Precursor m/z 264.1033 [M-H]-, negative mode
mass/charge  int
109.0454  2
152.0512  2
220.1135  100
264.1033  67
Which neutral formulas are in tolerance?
C9H17ClFN5O (0.0 ppm), C17H15NO2 (+1.1 ppm), C14H16FNO3 (-3.2 ppm); 11 CHNOPSFCl formulas within 5 ppm
State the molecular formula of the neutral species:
C14H16FNO3
Major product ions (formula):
220.1135 C13H15FNO-
Annotation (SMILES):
Cc1cc(C(=O)N2CCCC(C(=O)O)C2)ccc1F
Instrument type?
Orbitrap ID-X
CE:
20% (normalized)
